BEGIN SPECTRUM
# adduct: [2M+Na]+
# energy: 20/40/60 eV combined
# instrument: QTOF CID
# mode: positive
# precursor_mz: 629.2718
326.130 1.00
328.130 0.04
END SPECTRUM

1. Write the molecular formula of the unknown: C16H21N3OS
2. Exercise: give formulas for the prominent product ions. 326.130 C16H21N3NaOS+
